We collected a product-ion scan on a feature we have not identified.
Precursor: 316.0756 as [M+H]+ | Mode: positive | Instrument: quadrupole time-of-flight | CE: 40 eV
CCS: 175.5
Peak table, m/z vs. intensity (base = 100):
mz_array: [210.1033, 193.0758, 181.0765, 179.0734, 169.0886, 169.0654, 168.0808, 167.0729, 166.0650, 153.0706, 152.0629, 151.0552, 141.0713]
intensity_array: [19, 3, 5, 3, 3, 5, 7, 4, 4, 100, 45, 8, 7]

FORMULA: C15H13N3O3S
SMILES: c1ccccc1-c1ccc(S(=O)(=O)Nc2noc(C)n2)cc1
NAME: N-(5-methyl-1,2,4-oxadiazol-3-yl)-[1,1'-biphenyl]-4-sulfonamide
